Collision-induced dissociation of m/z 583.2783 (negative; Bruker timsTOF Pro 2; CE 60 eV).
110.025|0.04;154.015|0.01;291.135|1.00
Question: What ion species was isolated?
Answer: [2M-H]-
Question: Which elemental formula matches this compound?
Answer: C15H20N2O4
Question: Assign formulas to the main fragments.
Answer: 291.135 C15H19N2O4-, 110.025 C5H4NO2-
Question: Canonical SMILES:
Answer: O=C(c1cc(O)cc(O)n1)N1CCOC2(CCCCC2)C1
